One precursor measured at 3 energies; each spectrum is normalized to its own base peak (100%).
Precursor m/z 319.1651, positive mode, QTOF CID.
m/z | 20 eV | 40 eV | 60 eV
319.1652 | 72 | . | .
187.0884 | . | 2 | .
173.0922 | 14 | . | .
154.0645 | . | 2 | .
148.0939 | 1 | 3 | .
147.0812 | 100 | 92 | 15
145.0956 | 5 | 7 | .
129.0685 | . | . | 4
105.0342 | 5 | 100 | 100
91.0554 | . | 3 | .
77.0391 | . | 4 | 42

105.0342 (C7H5O+) becomes the base peak at high energy, while 147.0812 (C10H11O+) holds that role at low energy.
Adduct	[M+H]+
Fragments	173.0922 C7H13N2O3+, 147.0812 C10H11O+, 105.0342 C7H5O+, 77.0391 C6H5+
Formula	C17H22N2O4
Smiles	c1(C2(C(=O)N3CC(NC(=O)COC)C3)CCCO2)ccccc1
Name	2-methoxy-N-[1-(2-phenyloxolane-2-carbonyl)azetidin-3-yl]acetamide
